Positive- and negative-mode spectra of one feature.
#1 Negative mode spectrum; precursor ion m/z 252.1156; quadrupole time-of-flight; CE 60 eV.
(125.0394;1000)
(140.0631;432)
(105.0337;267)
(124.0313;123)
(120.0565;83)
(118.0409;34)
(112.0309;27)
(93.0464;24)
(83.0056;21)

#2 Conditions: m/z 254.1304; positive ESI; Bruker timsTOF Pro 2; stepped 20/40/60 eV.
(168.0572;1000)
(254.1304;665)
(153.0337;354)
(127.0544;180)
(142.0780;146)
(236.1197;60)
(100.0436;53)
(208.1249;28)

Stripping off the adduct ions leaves 253.1229 from 252.1156 as [M-H]-, 253.1231 from 254.1304 as [M+H]+.
Question: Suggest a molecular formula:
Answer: C12H16FN3O2
Question: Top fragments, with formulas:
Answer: from the [M-H]- precursor, 140.0631 C6H7FN3-; 124.0313 C5H3FN3-; 120.0565 C6H6N3-; 118.0409 C6H4N3-
Question: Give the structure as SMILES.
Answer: CCc1ncnc(NC2CCCC2C(=O)O)c1F
